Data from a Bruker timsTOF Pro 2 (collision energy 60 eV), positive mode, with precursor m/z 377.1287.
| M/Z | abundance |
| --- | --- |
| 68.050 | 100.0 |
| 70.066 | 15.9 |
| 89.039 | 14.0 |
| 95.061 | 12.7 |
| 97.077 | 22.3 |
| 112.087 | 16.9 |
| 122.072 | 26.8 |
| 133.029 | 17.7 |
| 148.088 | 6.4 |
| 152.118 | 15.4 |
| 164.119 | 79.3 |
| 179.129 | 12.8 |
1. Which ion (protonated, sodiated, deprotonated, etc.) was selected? [M+H]+
2. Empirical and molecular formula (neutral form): C17H20N4O4S
3. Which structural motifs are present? lactone, sulfonamide, benzene ring
4. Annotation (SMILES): n12nc(C(C)C)nc1C(NS(=O)(=O)c1ccc3c(c1)C(=O)OC3)CCC2
